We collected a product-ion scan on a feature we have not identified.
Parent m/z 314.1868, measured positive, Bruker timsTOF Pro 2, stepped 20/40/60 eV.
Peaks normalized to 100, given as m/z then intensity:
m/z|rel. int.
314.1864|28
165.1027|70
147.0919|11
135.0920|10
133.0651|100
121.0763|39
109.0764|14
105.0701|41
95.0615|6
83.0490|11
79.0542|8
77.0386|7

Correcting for [M+H]+, the parent compound comes out at 314.1868 - 1.0073 = 313.1795 Da.
26 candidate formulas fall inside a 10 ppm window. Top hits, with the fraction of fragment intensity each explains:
C18H23N3O2 +1.6 ppm, 98%
C15H24FN3O3 -2.1 ppm, 100%
C11H20FN9O +6.5 ppm, 100%
C15H27N3O2S -9.2 ppm, 98%
Candidate C18H23N3O2 preferred (+1.6 ppm, RDBE 9); candidates such as C15H24FN3O3 achieve the same coverage only with more heteroatom kinds.
Interpreting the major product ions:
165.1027 C9H13N2O+, loss of C9H11NO
147.0919 C9H11N2+, loss of C9H13NO2
133.0651 C9H9O+, loss of C9H15N3O
121.0763 C7H9N2+, loss of C11H15NO2
109.0764 C6H9N2+, loss of C12H15NO2
105.0701 C8H9+, loss of C10H15N3O2
83.0490 C5H7O+, loss of C13H17N3O
Substructures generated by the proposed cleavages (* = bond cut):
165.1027 *C1CCOC(c2ccnn2C)C1
133.0651 *C(=O)c1c(C)cccc1C
109.0764 *CC(*)c1ccnn1C
105.0701 *c1c(C)cccc1C
What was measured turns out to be Cc1cccc(C)c1C(=O)NC1CCOC(c2ccnn2C)C1, i.e. C18H23N3O2.
